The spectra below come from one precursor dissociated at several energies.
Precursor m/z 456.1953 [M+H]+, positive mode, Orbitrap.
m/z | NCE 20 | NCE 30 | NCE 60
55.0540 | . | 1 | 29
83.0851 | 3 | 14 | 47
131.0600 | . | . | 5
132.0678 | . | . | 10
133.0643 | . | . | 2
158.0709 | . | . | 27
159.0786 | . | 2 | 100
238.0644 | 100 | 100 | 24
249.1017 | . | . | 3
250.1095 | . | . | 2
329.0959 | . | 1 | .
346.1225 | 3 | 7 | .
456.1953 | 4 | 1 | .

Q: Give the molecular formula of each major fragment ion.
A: 238.0644 C10H12N3O2S+, 83.0851 C6H11+, 55.0540 C4H7+
Q: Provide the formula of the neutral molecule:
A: C24H29N3O4S
Q: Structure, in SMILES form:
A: N1(C(=O)C2CCCCC2)N=C(c2cccc(NS(C)(=O)=O)c2)CC1c1ccc(OC)cc1
